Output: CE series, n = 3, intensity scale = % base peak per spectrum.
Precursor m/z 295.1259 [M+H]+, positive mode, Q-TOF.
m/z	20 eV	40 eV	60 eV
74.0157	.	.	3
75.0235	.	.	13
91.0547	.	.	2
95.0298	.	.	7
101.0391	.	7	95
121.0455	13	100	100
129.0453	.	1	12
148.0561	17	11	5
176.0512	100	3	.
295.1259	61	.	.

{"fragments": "148.0561 C9H7FN+; 129.0453 C8H5N2+", "formula": "C15H16F2N2O2", "smiles": "OCC1CC(F)CN1Cc1coc(-c2ccc(F)cc2)n1"}
